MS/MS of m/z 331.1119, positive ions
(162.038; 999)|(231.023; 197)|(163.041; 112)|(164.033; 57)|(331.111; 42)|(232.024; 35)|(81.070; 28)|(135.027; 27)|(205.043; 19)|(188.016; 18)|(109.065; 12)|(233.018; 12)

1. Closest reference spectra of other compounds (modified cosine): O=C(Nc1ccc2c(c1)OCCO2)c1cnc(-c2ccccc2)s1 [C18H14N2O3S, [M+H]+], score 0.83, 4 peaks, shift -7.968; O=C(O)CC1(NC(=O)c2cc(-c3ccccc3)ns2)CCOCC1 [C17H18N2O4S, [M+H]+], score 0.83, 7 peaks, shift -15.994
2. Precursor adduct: [M+H]+
3. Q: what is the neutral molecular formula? C17H18N2O3S
4. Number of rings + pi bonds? 10
5. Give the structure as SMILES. O=C(NC1CCCCC1C(=O)O)c1cc(-c2ccccc2)ns1
6. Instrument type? Bruker timsTOF Pro 2
7. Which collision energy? 40 eV
8. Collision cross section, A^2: 182.4
